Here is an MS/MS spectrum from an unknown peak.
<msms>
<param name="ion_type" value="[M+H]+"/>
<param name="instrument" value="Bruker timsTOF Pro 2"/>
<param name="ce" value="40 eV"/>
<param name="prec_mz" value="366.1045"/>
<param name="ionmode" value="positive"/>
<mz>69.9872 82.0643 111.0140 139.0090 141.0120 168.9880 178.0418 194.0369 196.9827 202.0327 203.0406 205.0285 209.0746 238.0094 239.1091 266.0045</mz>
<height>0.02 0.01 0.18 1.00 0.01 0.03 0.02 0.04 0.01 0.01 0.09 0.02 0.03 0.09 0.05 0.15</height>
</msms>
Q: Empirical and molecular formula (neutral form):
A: C17H20ClN3O2S
Q: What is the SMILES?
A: C1C(CN)CCN1C(=O)c1sc(COc2ccc(Cl)cc2)nc1C
